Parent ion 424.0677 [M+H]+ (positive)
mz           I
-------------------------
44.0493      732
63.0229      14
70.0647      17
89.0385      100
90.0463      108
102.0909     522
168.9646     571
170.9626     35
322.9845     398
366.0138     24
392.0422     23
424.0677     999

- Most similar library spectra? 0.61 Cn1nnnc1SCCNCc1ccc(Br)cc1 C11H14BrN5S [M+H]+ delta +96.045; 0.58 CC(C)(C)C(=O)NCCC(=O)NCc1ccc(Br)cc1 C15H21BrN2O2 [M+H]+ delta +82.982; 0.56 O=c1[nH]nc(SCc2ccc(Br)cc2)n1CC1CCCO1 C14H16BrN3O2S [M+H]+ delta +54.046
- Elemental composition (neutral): C18H22BrN3O2S
- Formula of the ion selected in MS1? C18H23BrN3O2S+
- For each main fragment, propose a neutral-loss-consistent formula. 168.9646 C7H6Br+; 102.0909 C5H12NO+; 44.0493 C2H6N+
- m/z 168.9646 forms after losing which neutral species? C11H17N3O2S
- Top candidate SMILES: COCCCN1CCc2[nH]c(SCc3cccc(Br)c3)nc(=O)c2C1
- MS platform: Orbitrap ID-X, MSn scans merged into one pseudo-MS2
- CE: stepped or merged NCE 20/30/40/60
